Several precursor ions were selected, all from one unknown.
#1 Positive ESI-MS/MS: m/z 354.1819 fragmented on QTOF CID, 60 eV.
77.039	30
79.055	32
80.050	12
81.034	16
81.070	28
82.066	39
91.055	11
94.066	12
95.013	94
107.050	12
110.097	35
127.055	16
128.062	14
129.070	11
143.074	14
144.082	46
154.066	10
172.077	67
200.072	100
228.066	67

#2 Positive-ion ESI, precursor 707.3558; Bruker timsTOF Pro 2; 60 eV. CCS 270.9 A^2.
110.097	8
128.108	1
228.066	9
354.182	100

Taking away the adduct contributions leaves 353.1746 from 354.1819 as [M+H]+; 353.1743 from 707.3558 as [2M+H]+.
Predicted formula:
C20H23N3O3
Main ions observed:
from the [2M+H]+ precursor, 354.182 C20H24N3O3+; 228.066 C13H10NO3+; 110.097 C7H12N+
Structure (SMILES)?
Cc1ccc(C(=O)NC2CN3CCC2CC3)cc1NC(=O)c1ccco1
